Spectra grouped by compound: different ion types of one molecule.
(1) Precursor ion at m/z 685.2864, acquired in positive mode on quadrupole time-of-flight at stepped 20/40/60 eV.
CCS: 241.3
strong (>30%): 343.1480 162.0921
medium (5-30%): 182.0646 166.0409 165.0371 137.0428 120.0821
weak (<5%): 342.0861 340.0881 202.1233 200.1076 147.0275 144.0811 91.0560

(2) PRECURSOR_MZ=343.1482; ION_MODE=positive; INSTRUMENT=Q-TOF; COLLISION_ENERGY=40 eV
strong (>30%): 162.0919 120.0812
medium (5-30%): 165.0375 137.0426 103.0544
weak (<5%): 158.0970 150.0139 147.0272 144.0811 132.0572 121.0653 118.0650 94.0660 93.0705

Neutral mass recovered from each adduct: 342.1396 from 685.2864 as [2M+H]+; 342.1409 from 343.1482 as [M+H]+.
1. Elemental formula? C19H22N2O2S
2. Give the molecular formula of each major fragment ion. from the [M+H]+ precursor, 165.0375 C9H9OS+; 162.0919 C10H12NO+; 137.0426 C8H9S+; 120.0812 C8H10N+; 103.0544 C8H7+
3. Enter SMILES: N(C(=O)C1CC1c1ccc(C)s1)C(C)c1cccc(NC(C)=O)c1
